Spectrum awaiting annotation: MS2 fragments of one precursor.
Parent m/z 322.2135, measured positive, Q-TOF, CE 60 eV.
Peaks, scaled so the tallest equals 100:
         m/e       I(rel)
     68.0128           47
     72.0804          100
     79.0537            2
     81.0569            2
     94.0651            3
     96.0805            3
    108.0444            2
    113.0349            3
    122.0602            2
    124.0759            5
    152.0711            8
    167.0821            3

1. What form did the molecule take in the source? [M+H]+
2. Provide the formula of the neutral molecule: C17H27N3O3
3. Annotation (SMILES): CCC(C)c1cc(C(=O)NC(C(=O)N2CCCC2)C(C)C)on1
